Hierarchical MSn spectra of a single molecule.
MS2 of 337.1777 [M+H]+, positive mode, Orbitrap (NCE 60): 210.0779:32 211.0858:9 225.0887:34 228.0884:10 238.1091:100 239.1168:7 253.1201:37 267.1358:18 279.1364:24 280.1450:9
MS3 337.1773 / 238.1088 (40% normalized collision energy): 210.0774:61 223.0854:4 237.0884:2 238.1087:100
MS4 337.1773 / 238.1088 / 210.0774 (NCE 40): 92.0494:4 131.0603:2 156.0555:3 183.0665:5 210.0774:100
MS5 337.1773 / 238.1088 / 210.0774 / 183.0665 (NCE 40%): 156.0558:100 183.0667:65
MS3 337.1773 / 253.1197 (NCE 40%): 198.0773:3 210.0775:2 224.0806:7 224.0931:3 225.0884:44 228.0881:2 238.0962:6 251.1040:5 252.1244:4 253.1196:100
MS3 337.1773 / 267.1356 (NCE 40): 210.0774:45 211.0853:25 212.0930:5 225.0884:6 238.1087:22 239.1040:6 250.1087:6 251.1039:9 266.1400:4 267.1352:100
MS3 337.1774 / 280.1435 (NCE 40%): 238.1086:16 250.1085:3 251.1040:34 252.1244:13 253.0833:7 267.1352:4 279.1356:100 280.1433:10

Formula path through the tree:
C18H21N6O+, minus C5H9NO gives C13H12N5+, minus C2H4 gives C11H8N5+, minus CHN gives C10H7N4+
C18H21N6O+, minus C5H8O gives C13H13N6+
C18H21N6O+, minus C4H6O gives C14H15N6+
{"formula": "C18H20N6O", "smiles": "CCn1cnc2c(Nc3ccc(N(C(C)=O)C4CC4)cc3)ncnc21"}
